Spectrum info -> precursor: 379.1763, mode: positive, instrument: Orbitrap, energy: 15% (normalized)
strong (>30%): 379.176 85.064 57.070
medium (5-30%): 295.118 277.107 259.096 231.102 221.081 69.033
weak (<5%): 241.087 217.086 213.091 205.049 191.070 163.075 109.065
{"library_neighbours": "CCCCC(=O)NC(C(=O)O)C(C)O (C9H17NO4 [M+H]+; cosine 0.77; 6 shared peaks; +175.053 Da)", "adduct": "[M+H]+", "neutral_mass": "378.1679", "formula": "C20H26O7", "diagnostic_ions": "57.070 = butyl cation", "np_class": "Terpenoids > Sesquiterpenoids", "smiles": "C=C1C(=O)OC2C1CC(=O)C(C)C(O)(C(=O)C=CC)C2OC(=O)C(C)CC", "reported_from": "Ratibida columnifera"}
